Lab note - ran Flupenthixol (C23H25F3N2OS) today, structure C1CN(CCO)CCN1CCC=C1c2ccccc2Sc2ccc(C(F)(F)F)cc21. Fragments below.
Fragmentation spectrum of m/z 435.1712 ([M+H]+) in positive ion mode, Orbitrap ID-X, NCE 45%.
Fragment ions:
**TALL (over 30%)** 100.075	305.061	128.094	265.029	139.123	97.076
**MEDIUM (5 to 30%)** 307.077	169.133	272.081	82.065	70.065	96.080	290.038	390.138	236.066	435.172
